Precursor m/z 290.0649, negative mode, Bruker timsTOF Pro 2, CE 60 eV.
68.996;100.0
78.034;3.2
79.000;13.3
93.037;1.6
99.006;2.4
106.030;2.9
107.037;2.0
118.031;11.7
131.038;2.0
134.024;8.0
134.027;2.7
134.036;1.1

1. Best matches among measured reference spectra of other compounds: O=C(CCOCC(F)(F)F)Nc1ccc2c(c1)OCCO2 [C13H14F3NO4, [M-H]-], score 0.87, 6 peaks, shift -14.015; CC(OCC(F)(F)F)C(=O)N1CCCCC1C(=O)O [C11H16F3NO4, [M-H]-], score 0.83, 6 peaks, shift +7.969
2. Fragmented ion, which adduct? [M-H]-
3. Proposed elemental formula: C12H12F3NO4
4. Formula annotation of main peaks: 134.024 C7H4NO2-, 79.000 C2HF2O-, 78.034 C5H4N-, 68.996 CF3-
5. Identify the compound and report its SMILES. O=C(CCOCC(F)(F)F)Nc1ccc2c(c1)OCO2
